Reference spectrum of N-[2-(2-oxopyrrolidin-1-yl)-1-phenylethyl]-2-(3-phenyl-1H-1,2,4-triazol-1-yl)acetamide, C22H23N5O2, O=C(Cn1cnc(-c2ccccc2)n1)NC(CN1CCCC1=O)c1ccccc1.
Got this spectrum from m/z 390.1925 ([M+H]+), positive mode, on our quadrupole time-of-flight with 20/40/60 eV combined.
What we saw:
| Peak m/z | Abundance |
| :--- | :--- |
| 91.0550 | 5 |
| 103.0552 | 2 |
| 104.0500 | 2 |
| 105.0707 | 4 |
| 120.0816 | 10 |
| 130.0662 | 2 |
| 131.0862 | 3 |
| 132.0821 | 4 |
| 144.0821 | 2 |
| 159.0813 | 2 |
| 160.1129 | 7 |
| 170.0972 | 9 |
| 171.0812 | 3 |
| 186.0670 | 3 |
| 187.1237 | 2 |
| 188.1078 | 100 |
| 203.0937 | 3 |
| 390.1933 | 74 |
CCS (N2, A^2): 199.3
